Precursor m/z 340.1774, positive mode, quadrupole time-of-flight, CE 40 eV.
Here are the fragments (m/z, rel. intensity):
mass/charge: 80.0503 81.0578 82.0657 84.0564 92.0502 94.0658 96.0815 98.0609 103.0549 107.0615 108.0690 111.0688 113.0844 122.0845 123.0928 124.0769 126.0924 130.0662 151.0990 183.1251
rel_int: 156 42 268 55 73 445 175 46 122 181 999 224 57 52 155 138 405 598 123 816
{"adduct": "[M+H]+", "formula": "C18H21N5O2", "groups": "amide, methoxy, nitrile, benzene ring, pyrrolidine", "smiles": "COC1CN(C(=O)CCc2ccc(C#N)cc2)CC1c1cn(C)nn1"}
